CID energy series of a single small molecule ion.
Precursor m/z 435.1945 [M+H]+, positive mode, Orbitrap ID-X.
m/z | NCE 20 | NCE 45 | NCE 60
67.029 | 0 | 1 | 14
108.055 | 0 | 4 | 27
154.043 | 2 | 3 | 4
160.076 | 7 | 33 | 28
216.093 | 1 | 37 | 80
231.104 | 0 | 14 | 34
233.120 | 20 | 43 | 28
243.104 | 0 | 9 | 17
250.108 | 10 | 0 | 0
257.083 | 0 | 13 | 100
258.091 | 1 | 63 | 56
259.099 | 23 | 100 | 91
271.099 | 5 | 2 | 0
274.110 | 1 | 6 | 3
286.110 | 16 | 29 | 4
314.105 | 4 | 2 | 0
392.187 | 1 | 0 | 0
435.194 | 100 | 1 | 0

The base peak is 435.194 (C23H24FN6O2+) when the collision energy is low and 257.083 (C13H10FN4O+) when it is high.
fragments	286.110 C14H13FN5O+, 257.083 C13H10FN4O+, 250.108 C14H12N5+, 160.076 C10H10NO+
formula	C23H23FN6O2
class	Azoles / Triazoles
smiles	CCc1ccc(NC(=O)Cn2nc3cc(C)nc(Nc4ccc(F)c(C)c4)n3c2=O)cc1
